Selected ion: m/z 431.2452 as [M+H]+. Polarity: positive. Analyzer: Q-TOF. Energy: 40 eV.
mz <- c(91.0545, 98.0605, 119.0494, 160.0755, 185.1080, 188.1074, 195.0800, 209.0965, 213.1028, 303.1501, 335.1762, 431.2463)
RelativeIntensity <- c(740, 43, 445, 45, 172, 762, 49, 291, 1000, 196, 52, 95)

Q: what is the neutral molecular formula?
C26H30N4O2
Which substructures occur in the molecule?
amide, tertiary amine, benzene ring, morpholine, pyrrolidine, pyrazole
Canonical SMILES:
Cc1cc(C)n(Cc2cccc(C(=O)N3CC4OCCN(Cc5ccccc5)C4C3)c2)n1
